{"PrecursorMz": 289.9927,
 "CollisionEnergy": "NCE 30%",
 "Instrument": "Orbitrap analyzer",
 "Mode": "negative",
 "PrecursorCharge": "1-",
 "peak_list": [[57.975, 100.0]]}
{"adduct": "[M-H]-", "neutral_mass": "290.9999", "formula": "C11H8F3NOS2", "smiles": "O=C1NC(=S)SC1Cc1ccc(C(F)(F)F)cc1"}
